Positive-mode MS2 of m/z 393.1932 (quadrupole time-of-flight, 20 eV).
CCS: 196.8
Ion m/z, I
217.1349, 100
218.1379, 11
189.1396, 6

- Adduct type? [M+H]+
- Candidate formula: C22H24N4O3
- Interpreted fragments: 217.1349 C13H17N2O+, 189.1396 C12H17N2+
- Canonical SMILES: COc1ccc(-c2nc(CN(C)C3CCN(Cc4ccccc4)C3=O)no2)cc1
